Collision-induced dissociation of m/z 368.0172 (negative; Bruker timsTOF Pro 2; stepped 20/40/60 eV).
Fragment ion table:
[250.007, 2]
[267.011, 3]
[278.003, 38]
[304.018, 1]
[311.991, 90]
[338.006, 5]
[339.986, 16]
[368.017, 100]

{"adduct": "[M-H]-", "candidate_formulas": "C17H8F5NOS (-0.5 ppm), C17H11N3O3S2 (+0.8 ppm), C14H4FN7O5 (-3.6 ppm), C20H5ClFN5 (+7.4 ppm), C14H6F3N3O6 (+9.8 ppm); 153 CHNOPSFCl formulas within 10 ppm", "formula": "C17H11N3O3S2", "fragments": "339.986 C15H6N3O3S2-; 338.006 C16H8N3O2S2-; 311.991 C14H6N3O2S2-", "neutral_losses": "C2H4 (ethylene) to 339.986, CH2O (formaldehyde) to 338.006", "smiles": "O=c1[nH]c(-c2cncs2)nc2cc(-c3ccc4c(c3)OCCO4)sc12"}
